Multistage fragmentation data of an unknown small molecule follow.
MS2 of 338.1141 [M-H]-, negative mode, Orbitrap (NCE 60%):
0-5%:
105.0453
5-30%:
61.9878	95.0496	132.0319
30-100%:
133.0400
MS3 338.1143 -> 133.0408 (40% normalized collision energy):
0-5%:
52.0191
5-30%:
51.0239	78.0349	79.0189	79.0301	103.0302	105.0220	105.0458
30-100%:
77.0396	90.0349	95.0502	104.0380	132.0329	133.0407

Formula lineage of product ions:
C18H16N3O4- -(C11H11NO3)-> C7H5N2O-
Formula: C18H17N3O4
Smiles: COC(=O)c1ccc(C(=O)NCCn2cc(-c3ccco3)cn2)cc1
